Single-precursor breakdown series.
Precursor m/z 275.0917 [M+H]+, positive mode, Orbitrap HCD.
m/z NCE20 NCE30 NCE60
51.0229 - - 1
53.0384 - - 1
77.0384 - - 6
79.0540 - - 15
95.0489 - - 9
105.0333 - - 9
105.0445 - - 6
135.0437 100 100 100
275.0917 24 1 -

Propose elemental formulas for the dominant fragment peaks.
135.0437 C8H7O2+, 79.0540 C6H7+
State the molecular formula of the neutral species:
C15H14O5
What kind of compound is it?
Phenylpropanoids and polyketides / Kavalactones
Biosynthetic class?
Shikimates and Phenylpropanoids / Styrylpyrones
Exam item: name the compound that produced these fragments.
6-[2-(1,3-benzodioxol-5-yl)ethyl]-4-methoxypyran-2-one
Q: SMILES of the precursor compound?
COc1cc(CCc2ccc3c(c2)OCO3)oc(=O)c1
Reported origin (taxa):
Polygala sellowiana, Polygala sabulosa and 2 more
